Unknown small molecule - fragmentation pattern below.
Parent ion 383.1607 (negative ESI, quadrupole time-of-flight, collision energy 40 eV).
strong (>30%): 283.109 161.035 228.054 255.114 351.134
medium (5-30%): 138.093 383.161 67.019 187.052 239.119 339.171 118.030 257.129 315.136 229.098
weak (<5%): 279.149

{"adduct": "[M-H]-", "neutral_mass": "384.1685", "fragments": "283.109 C16H15N2O3-; 228.054 C12H8N2O3-; 161.035 C8H5N2O2-", "formula": "C21H24N2O5", "rdbe": "11", "smiles": "COC(=O)C1CCN(C(=O)c2cccc(NC(=O)c3ccco3)c2)C1C(C)C"}
